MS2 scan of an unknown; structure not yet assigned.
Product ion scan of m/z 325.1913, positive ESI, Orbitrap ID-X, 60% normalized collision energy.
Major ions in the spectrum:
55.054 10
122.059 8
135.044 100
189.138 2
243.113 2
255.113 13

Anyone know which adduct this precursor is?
[M+H]+
Neutral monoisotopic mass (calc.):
324.1838
Elemental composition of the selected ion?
C20H25N2O2+
MS2 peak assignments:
255.113 C15H15N2O2+, 135.044 C8H7O2+, 122.059 C7H8NO+, 55.054 C4H7+
Fragment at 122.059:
C7H8NO+
Single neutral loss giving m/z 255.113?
C5H10
Which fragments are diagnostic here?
135.044 = methylenedioxybenzyl or methoxybenzoyl
What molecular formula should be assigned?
C20H24N2O2
IHD?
10
Can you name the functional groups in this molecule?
amide; methoxy; aniline nitrogen; benzene ring; piperidine
What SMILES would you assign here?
COc1ccc(C(=O)Nc2ccc(N3CCCCC3C)cc2)cc1
Title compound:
4-methoxy-N-[4-(2-methyl-1-piperidinyl)phenyl]benzamide
